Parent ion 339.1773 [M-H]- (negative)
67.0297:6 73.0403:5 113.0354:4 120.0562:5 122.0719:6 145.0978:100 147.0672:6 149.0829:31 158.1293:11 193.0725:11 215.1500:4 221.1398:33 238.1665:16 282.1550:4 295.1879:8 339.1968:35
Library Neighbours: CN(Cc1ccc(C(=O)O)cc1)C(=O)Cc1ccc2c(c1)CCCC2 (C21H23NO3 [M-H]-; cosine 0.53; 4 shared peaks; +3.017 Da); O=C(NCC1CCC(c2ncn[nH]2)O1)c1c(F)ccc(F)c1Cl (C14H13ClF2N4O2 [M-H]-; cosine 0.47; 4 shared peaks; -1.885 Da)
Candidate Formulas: C17H28F4S (-0.6 ppm), C9H25ClN10O2 (-1.4 ppm), C14H24N6O4 (-3.9 ppm); 19 CHNOPSFCl formulas within 5 ppm
Formula: C14H24N6O4
Precursor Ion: C14H23N6O4-
Class: Amino acids, peptides, and analogues
Smiles: NCCCCC(NC(=O)C(Cc1cnc[nH]1)NC(=O)CN)C(=O)O
Name: Glycylhistidyllysine
Instrument: Orbitrap ID-X
Collision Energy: 30% (normalized)
